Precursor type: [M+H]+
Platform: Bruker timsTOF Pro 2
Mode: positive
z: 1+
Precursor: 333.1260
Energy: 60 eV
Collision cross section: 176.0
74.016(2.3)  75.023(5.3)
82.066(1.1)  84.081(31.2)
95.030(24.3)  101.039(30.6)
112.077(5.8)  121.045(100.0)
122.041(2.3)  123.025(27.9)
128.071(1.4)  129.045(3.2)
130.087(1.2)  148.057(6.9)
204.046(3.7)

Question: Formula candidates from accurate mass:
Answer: C19H21ClO3 (+2.4 ppm), C10H17FN8O2S (+2.4 ppm), C17H17FN2O4 (+4.5 ppm), C14H27ClF2S2 (-7.1 ppm), C18H18F2N2S (+8.6 ppm); 76 CHNOPSFCl formulas within 10 ppm
Question: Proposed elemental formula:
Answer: C17H17FN2O4
Question: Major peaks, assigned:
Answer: 148.057 C9H7FN+, 95.030 C6H4F+, 84.081 C5H10N+
Question: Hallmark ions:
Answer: 84.081 = tetrahydropyridinium (piperidine type)
Question: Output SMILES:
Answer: O=C(O)C1CCCN(C(=O)Cc2coc(-c3ccc(F)cc3)n2)C1
